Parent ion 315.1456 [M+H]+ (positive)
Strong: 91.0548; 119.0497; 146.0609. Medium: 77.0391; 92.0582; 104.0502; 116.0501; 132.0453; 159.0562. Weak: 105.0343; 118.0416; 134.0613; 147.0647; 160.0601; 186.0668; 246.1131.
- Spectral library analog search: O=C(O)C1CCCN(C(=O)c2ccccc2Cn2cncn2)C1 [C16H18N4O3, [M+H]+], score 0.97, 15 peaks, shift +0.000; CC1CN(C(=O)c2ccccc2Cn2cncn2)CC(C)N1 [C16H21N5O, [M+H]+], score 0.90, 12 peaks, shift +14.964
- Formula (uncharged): C16H18N4O3
- Which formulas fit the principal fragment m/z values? 146.0609 C9H8NO+; 119.0497 C8H7O+; 91.0548 C7H7+
- What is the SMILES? CC1(C(=O)O)CCN(C(=O)c2ccccc2Cn2cncn2)C1
- What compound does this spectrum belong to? 3-methyl-1-{2-[(1H-1,2,4-triazol-1-yl)methyl]benzoyl}pyrrolidine-3-carboxylic acid
- MS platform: Bruker timsTOF Pro 2
- Collision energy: 60 eV
- Collision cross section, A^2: 170.8
